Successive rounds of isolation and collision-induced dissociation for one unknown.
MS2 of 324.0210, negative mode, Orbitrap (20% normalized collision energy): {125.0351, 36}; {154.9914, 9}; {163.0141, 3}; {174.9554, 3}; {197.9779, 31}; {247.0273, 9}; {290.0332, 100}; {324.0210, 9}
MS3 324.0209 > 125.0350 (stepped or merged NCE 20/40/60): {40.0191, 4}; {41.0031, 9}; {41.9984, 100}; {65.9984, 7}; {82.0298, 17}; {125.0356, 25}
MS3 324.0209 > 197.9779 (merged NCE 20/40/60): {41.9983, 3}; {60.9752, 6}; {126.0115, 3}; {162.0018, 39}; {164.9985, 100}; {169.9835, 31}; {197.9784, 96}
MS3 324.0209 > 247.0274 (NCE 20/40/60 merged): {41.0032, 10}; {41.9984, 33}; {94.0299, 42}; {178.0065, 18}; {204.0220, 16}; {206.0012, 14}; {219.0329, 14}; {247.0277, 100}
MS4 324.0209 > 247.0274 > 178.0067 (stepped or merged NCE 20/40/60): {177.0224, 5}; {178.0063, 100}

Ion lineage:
C13H11ClN3O3S- -(C8H6ClNOS)-> C5H5N2O2-
C13H11ClN3O3S- -(C5H6N2O2)-> C8H5ClNOS-
Adduct	[M-H]-
Formula	C13H12ClN3O3S
Smiles	O=C(CSCc1cc(=O)[nH]c(=O)[nH]1)Nc1ccc(Cl)cc1
